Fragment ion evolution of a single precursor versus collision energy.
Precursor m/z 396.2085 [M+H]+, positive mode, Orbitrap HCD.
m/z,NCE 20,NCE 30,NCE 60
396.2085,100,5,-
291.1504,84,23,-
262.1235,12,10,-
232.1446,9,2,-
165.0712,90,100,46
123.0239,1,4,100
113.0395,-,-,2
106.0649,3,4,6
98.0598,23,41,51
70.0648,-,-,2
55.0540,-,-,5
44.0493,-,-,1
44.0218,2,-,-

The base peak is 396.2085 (C23H27FN3O2+) when the collision energy is low and 123.0239 (C7H4FO+) when it is high.
{"formula": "C23H26FN3O2", "class": "Organooxygen compounds / Carbonyl compounds", "name": "spiperone", "smiles": "O=C(CCCN1CCC2(CC1)C(=O)NCN2c1ccccc1)c1ccc(F)cc1"}
